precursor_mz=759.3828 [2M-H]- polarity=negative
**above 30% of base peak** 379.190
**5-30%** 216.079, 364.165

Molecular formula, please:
C20H24N6O2
Fragmentation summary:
379.190 C20H23N6O2-, 216.079 C11H10N3O2-
Proposed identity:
3-(4-ethyl-4H-1,2,4-triazol-3-yl)-1-[3-(4-methoxyphenyl)-1H-pyrazole-5-carbonyl]piperidine
Proposed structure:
C(C)n1cnnc1C1CCCN(C(=O)c2cc(-c3ccc(OC)cc3)n[nH]2)C1
Instrument:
Bruker timsTOF Pro 2
Energy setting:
stepped 20/40/60 eV
CCS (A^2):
273.0
